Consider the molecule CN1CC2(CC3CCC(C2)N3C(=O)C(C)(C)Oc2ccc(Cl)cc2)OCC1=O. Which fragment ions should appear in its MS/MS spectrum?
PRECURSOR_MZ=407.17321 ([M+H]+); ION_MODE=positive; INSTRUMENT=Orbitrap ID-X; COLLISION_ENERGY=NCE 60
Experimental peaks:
# 5-30%
211.14429
# >30%
82.06496; 122.09628; 129.01007; 138.09123; 141.01009; 169.04153; 251.17549
